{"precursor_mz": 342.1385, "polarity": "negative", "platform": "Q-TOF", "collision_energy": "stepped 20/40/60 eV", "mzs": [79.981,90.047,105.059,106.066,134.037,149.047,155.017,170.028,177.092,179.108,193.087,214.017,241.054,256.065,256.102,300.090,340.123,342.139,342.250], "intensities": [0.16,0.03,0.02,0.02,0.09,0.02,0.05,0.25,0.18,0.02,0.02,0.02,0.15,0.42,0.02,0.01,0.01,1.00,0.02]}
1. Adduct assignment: [M-H]-
2. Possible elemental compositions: C16H25NO5S (+1.3 ppm), C9H23ClFN9S (-3.5 ppm), C17H18FN5O2 (+3.9 ppm), C17H26FNOS2 (+5.2 ppm), C12H21N7O3S (+9.1 ppm); 49 CHNOPSFCl formulas within 10 ppm
3. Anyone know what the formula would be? C16H25NO5S
4. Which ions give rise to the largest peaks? 256.065 C11H14NO4S-, 241.054 C11H13O4S-, 177.092 C11H13O2-, 170.028 C7H8NO2S-, 155.017 C7H7O2S-, 134.037 C8H6O2-, 90.047 C7H6-, 79.981 H2NO2S-
5. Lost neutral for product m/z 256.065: C5H10O
6. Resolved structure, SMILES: Cc1ccc(S(=O)(=O)NCC(O)C(C)C)cc1C(=O)OC(C)C
